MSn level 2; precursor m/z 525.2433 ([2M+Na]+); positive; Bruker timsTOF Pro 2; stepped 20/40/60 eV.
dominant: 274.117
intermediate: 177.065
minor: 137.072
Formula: C12H17N3O3
Groups: carboxylic acid, amide, pyrrolidine, pyrazole
Smiles: Cn1ccc(CCC(=O)N2CCCC2C(=O)O)n1
